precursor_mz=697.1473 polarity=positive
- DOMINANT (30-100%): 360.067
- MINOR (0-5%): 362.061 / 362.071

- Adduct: [2M+Na]+
- What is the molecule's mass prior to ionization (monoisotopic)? 337.0784
- Molecular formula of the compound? C16H16FNO4S
- Instrument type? Bruker timsTOF Pro 2
- Collision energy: 40 eV
- Collision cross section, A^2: 244.8
